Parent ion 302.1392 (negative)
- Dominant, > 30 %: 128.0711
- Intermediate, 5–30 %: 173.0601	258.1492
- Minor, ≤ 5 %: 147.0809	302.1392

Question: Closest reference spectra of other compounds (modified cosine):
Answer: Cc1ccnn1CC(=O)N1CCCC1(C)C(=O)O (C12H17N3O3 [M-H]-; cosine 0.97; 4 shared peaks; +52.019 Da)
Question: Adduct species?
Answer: [M-H]-
Question: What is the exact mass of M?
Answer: 303.1471
Question: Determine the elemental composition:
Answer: C17H21NO4
Question: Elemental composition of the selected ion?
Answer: C17H20NO4-
Question: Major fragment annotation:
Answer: 258.1492 C16H20NO2-; 173.0601 C11H9O2-; 128.0711 C6H10NO2-
Question: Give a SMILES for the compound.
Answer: O=C(O)C1CCCN(C(=O)C2CCCc3c(O)cccc32)C1
Question: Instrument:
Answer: Orbitrap ID-X
Question: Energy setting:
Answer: 30% (normalized)
